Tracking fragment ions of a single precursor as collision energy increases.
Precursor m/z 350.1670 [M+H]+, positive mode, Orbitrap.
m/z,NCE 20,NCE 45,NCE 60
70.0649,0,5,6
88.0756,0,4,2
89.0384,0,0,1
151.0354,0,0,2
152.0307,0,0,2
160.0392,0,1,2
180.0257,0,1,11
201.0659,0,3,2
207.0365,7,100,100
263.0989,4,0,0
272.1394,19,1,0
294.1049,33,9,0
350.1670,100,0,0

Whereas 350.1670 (C18H22F2N3O2+) is the most intense fragment under gentle conditions, 207.0365 (C10H5F2N2O+) prevails under harsh ones.
Question: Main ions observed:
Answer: 294.1049 C14H14F2N3O2+, 207.0365 C10H5F2N2O+
Question: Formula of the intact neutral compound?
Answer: C18H21F2N3O2
Question: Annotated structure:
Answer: c1(F)ccc(-c2nn(C(C)(C)C)cc2C(=O)N2CC(C)(O)C2)c(F)c1
Question: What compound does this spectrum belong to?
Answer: 1-[1-tert-butyl-3-(2,4-difluorophenyl)-1H-pyrazole-4-carbonyl]-3-methylazetidin-3-ol
